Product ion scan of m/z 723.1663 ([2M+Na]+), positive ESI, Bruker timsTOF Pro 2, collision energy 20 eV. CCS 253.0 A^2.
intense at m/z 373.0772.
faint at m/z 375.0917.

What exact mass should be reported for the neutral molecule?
350.0878
What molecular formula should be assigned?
C17H13F3N2O3
What's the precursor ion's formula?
C34H26F6N4NaO6+
